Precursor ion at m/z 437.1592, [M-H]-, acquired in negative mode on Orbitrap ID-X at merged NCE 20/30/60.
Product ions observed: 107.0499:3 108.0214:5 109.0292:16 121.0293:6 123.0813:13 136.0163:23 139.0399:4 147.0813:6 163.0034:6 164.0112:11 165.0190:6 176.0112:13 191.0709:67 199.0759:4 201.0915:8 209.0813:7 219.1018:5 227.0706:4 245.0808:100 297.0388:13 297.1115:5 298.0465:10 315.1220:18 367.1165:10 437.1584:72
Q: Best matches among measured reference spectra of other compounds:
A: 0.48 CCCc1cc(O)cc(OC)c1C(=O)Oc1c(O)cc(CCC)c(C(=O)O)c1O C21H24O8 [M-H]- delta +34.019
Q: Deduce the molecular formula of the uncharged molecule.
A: C25H26O7
Q: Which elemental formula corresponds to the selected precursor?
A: C25H25O7-
Q: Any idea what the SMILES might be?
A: c1(CC=C(C)C)c(-c2ccc(O)cc2O)oc2c(CC(O)C(=C)C)c(O)cc(O)c2c1=O
